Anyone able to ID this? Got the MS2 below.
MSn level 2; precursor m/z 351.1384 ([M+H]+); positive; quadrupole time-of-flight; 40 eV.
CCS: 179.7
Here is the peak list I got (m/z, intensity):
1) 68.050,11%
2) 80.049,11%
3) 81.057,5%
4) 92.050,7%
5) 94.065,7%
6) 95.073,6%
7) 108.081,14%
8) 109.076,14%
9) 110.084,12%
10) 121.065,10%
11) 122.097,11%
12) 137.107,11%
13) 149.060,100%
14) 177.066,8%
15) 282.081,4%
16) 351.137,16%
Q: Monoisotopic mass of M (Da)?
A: 350.1300
Q: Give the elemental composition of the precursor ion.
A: C17H23N2O4S+
Q: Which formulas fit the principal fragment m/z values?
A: 149.060 C9H9O2+; 109.076 C6H9N2+; 108.081 C7H10N+
Q: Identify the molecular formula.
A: C17H22N2O4S
Q: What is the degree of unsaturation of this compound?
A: 8
Q: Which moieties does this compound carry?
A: carboxylic acid, tertiary amine, sulfonamide, benzene ring, pyrrolidine
Q: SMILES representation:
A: Cc1cc(C(=O)O)cc(S(=O)(=O)N2CCC(N3CC=CC3)C2)c1C
